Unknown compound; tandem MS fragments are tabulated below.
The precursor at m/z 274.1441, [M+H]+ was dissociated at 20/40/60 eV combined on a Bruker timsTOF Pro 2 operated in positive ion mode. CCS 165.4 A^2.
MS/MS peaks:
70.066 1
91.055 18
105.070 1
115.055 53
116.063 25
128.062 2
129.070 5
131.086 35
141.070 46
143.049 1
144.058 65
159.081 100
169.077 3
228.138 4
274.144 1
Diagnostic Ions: 91.055 = benzyl/tropylium
Formula: C16H19NO3
Rdbe: 8
Smiles: Cc1ccccc1C1CC1C(=O)NC1(C(=O)O)CCC1
